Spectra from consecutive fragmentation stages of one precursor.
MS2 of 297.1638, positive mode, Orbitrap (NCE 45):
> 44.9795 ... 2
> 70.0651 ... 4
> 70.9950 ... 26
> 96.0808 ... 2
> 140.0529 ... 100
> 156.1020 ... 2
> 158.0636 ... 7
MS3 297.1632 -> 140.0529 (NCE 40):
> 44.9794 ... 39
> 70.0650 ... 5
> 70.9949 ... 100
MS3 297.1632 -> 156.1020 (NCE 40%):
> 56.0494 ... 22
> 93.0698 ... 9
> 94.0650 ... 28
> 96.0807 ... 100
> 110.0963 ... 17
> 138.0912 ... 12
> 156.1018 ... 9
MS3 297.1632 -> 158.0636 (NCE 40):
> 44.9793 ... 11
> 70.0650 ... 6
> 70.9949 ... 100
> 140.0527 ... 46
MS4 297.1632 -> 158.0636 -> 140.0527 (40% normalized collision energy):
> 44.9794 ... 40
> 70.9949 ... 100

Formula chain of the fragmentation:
C15H25N2O2S+ -(C8H15NO2)-> C7H10NS+
C15H25N2O2S+ -(C7H11NS)-> C8H14NO2+
Question: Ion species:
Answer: [M+H]+
Question: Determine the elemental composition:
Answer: C15H24N2O2S
Question: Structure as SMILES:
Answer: CC(C)c1nc(CN2CCCC(CCC(=O)O)C2)cs1
